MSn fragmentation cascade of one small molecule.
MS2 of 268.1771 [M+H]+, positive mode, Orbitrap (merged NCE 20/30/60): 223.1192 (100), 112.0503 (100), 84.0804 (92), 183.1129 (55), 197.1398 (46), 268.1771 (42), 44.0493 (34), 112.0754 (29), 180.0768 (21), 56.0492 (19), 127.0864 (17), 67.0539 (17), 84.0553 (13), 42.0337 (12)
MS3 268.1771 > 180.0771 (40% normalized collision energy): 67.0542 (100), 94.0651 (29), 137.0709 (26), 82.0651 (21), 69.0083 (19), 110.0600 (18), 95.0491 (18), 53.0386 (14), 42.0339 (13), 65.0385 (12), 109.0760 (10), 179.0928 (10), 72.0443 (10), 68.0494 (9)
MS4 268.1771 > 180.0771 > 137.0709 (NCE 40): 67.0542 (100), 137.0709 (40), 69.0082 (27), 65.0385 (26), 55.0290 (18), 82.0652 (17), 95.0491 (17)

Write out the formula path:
C12H22N5O2+ -(C4H12N2)-> C8H10N3O2+ -(CHNO)-> C7H9N2O+
1. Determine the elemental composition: C12H21N5O2
2. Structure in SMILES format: CCNC(=O)N1CCCC(c2nc(N(C)C)no2)C1
